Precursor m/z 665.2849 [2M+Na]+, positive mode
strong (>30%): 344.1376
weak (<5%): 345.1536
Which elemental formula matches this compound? C19H19N3O2
Major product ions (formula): 344.1376 C19H19N3NaO2+
Sum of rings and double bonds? 12
Which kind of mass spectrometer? Bruker timsTOF Pro 2
CE: 20/40/60 eV combined
CCS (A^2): 255.2
